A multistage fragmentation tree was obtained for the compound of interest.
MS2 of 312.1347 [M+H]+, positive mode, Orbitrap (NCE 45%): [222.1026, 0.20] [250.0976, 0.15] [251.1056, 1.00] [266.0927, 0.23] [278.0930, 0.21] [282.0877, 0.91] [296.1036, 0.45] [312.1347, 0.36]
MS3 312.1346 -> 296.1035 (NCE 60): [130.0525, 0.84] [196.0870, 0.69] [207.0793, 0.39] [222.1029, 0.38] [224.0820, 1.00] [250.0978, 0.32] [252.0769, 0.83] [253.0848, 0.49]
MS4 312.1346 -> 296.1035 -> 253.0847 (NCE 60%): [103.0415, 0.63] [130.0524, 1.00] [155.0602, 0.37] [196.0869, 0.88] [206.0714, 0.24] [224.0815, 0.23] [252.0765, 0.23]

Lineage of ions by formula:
C17H18N3O3+ -(CH4)-> C16H14N3O3+
{"formula": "C17H17N3O3", "smiles": "COc1cc(Nc2ncnc3ccccc23)cc(OC)c1OC"}
